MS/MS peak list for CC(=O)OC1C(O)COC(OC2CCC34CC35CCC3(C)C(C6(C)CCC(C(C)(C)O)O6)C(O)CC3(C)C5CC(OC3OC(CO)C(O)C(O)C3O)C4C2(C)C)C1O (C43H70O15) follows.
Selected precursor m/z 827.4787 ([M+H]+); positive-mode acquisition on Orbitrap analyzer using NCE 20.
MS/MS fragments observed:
+++ [> 30 %]: m/z 143.1067 [C8H15O2+]
++ [5–30 %]: m/z 107.0854 [C8H11+] 125.0961 [C8H13O+] 141.1274 [C9H17O+] 175.0604 [C7H11O5+]
+ [≤ 5 %]: m/z 71.0491 [C4H7O+] 97.0284 [C5H5O2+] 97.1011 [C7H13+] 109.1010 [C8H13+] 115.0390 [C5H7O3+] 123.1167 [C9H15+] 127.1118 [C8H15O+] 297.2224 [C21H29O+] 419.3323 [C30H43O+] 437.3435 [C30H45O2+]
